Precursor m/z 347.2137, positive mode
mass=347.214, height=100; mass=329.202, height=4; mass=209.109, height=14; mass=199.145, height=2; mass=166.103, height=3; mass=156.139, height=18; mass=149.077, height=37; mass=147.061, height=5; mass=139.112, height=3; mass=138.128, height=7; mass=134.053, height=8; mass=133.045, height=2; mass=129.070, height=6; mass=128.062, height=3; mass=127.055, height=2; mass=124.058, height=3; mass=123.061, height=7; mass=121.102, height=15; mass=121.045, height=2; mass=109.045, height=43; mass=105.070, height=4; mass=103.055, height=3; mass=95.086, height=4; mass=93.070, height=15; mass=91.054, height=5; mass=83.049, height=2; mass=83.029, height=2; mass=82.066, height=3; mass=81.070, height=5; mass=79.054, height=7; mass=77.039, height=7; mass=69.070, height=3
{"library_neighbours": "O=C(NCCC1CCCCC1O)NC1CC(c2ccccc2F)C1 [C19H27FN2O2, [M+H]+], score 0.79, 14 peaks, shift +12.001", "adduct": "[M+H]+", "candidate_formulas": "C20H27FN2O2 (+2.2 ppm), C17H31ClF4 (+4.0 ppm), C17H31FN2O2S (-7.5 ppm); 29 CHNOPSFCl formulas within 10 ppm", "formula": "C20H27FN2O2", "smiles": "CC1(C)CC2(CO1)CC(NC(=O)NC1CC(c3cccc(F)c3)C1)C2", "instrument": "Bruker timsTOF Pro 2", "collision_energy": "20/40/60 eV combined", "ccs": "198.8"}
